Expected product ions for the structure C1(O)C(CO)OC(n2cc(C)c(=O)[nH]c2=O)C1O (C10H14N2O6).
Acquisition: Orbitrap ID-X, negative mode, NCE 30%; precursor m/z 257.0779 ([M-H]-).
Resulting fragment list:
| m/e | Abund | Ion |
| :--- | :--- | :--- |
| 41.998 | 100 | CNO- |
| 80.050 | 4 |  |
| 96.045 | 3 |  |
| 109.041 | 4 | C5H5N2O- |
| 124.040 | 47 | C6H6NO2- |
| 125.035 | 65 | C5H5N2O2- |
| 167.045 | 14 | C7H7N2O3- |
| 257.077 | 6 | C10H13N2O6- |
